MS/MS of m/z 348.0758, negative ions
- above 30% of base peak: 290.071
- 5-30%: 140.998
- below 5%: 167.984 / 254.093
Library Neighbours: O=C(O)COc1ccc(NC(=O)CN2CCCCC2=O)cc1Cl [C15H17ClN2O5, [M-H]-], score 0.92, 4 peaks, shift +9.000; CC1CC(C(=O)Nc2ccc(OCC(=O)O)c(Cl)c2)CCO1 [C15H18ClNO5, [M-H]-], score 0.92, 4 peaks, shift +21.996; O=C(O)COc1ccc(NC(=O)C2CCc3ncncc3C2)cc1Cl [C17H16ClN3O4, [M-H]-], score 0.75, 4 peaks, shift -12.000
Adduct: [M-H]-
Neutral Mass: 349.0829
Formula: C16H16ClN3O4
Precursor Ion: C16H15ClN3O4-
Rdbe: 10
Smiles: c1cc(OCC(=O)O)c(Cl)cc1NC(=O)c1cnn2c1CCCC2
Name: 2-(2-chloro-4-{4H,5H,6H,7H-pyrazolo[1,5-a]pyridine-3-amido}phenoxy)acetic acid
Instrument: Bruker timsTOF Pro 2
Collision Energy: 40 eV
Ccs: 186.8
